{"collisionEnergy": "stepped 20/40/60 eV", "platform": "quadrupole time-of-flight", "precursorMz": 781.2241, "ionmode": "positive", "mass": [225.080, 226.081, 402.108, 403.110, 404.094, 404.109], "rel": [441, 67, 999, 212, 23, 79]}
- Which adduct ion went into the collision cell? [2M+Na]+
- Which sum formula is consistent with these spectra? C15H20F3N3O3S
- What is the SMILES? CN(C(=O)CS(=O)Cc1nc(O)cc(C(F)(F)F)n1)C1CCCCC1
